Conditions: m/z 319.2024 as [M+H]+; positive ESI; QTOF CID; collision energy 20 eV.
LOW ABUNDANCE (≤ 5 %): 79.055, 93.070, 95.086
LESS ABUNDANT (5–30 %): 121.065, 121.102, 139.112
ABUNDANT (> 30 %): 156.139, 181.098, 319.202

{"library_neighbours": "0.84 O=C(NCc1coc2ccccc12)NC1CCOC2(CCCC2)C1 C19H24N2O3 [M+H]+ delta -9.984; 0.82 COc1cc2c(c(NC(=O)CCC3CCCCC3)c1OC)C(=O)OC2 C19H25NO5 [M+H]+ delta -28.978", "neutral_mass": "318.1943", "candidate_formulas": "C18H26N2O3 (+2.5 ppm), C13H26F4N2O2 (+6.5 ppm), C13H24F2N6O (-8.9 ppm); 17 CHNOPSFCl formulas within 10 ppm", "formula": "C18H26N2O3", "groups": "phenol; urea; benzene ring", "smiles": "CC(NC(=O)NC1CCOC12CCCCC2)c1cccc(O)c1"}
